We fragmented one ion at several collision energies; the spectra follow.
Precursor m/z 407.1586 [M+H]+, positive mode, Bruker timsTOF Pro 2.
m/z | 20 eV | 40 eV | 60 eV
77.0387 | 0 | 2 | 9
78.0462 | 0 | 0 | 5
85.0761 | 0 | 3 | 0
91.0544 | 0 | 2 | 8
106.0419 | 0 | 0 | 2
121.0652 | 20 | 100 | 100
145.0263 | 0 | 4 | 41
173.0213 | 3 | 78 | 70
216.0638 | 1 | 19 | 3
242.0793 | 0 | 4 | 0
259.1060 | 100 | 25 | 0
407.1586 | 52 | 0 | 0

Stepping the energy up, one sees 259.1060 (C12H14F3N2O+) lose its lead to 121.0652 (C8H9O+).
Top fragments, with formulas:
259.1060 C12H14F3N2O+, 216.0638 C10H9F3NO+, 173.0213 C8H4F3O+, 145.0263 C7H4F3+, 121.0652 C8H9O+
Formula:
C21H21F3N2O3
Molecular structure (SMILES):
COc1ccc(CC(=O)N2CCN(C(=O)c3ccc(C(F)(F)F)cc3)CC2)cc1
